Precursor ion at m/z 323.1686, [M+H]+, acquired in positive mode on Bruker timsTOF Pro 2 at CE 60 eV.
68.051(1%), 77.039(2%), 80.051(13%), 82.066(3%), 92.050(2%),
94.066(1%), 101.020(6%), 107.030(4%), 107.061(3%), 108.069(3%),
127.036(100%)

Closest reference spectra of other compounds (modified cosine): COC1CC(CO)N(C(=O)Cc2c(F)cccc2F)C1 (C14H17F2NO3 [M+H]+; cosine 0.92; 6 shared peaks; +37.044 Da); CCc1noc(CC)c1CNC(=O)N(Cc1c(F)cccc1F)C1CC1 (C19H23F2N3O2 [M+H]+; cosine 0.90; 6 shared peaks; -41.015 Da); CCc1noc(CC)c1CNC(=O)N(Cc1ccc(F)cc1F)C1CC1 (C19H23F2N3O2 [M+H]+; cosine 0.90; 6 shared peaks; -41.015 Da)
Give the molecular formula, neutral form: C16H20F2N4O
Which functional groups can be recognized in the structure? methoxy; tertiary amine; benzene ring; pyrrolidine; aryl fluoride
Molecular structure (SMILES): COC1CN(CCCc2c(F)cccc2F)CC1c1c[nH]nn1
